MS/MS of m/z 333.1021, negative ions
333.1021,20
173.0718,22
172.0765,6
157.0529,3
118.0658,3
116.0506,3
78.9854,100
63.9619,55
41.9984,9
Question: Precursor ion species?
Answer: [M-H]-
Question: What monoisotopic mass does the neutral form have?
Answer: 334.1100
Question: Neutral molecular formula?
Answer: C15H18N4O3S
Question: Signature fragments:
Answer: 41.9984 = cyanate
Question: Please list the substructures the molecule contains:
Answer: amide, sulfone, benzene ring, pyrrolidine
Question: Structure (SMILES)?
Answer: CS(=O)(=O)C1CCN(C(=O)Cn2cc(-c3ccccc3)nn2)C1
Question: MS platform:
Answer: Orbitrap ID-X, MSn scans merged into one pseudo-MS2
Question: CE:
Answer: NCE 15/20/40/60 merged
